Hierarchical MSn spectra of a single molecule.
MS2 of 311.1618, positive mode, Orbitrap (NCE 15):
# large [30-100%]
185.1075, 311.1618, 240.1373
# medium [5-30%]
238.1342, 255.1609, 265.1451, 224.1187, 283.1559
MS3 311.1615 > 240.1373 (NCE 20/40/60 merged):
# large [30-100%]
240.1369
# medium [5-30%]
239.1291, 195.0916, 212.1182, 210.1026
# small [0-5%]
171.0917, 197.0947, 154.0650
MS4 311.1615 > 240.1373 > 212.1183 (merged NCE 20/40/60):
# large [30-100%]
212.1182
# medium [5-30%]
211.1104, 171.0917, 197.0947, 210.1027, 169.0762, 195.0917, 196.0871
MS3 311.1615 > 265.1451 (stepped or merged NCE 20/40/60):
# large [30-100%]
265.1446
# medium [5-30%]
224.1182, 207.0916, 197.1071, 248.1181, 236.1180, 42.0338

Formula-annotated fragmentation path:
C16H19N6O+ -(H2N2O)-> C16H17N4+
Adduct	[M+H]+
Formula	C16H18N6O
Name	1-methyl-N-{2-[4-(1-methyl-1H-pyrazol-4-yl)phenyl]ethyl}-1H-1,2,3-triazole-4-carboxamide
Smiles	Cn1cc(-c2ccc(CCNC(=O)c3cn(C)nn3)cc2)cn1
